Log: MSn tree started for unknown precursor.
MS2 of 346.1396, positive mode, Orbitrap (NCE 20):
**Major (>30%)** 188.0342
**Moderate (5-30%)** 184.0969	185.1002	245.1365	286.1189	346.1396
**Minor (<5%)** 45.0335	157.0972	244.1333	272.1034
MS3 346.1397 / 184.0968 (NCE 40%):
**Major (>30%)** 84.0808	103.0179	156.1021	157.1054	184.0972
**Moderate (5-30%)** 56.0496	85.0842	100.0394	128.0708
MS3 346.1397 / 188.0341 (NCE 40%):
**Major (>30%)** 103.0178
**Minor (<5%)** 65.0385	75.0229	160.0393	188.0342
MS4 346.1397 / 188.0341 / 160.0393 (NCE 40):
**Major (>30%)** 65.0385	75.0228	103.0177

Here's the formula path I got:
C17H20N3O5+, minus C7H14N2O2 gives C10H6NO3+, minus CO gives C9H6NO2+
Ionized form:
[M+H]+
What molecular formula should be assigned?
C17H19N3O5
Structure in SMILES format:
COCC(=O)N1CCN(C(=O)c2ccc3c(c2)C(=O)N(C)C3=O)CC1
